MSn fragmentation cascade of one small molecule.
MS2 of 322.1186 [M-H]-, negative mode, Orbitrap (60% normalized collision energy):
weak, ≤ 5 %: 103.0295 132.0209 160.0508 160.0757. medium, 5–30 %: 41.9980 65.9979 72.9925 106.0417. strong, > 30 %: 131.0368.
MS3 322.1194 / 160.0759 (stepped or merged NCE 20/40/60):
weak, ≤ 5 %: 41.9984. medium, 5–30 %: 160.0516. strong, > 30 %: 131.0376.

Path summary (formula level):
C18H16N3O3-, minus C8H6N2O2 gives C10H10NO-
Formula	C18H17N3O3
Smiles	N(C(=O)Cc1ccc(OCC)cc1)c1cc(-c2cccnc2)no1
Name	2-(4-ETHOXYPHENYL)-N-[3-(PYRIDIN-3-YL)-1,2-OXAZOL-5-YL]ACETAMIDE
